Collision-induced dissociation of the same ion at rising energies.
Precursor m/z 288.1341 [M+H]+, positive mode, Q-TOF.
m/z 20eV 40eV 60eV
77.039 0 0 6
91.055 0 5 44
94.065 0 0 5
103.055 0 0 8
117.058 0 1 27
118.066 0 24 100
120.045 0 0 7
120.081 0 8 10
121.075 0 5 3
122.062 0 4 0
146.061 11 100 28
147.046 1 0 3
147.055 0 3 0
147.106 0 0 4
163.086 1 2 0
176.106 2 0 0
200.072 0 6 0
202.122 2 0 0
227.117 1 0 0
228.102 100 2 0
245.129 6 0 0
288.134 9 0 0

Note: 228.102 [C14H14NO2+] is the top peak at low CE, replaced by 118.066 [C8H8N+] once the energy is high.
{"fragments": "228.102 C14H14NO2+, 146.061 C9H8NO+, 120.081 C8H10N+, 118.066 C8H8N+, 117.058 C8H7N+, 91.055 C7H7+", "formula": "C15H17N3O3", "smiles": "O=C1CC(c2ccc(NC(=O)C3CCC3)cc2)NC(=O)N1", "name": "N-[4-(2,6-dioxo-1,3-diazinan-4-yl)phenyl]cyclobutanecarboxamide"}
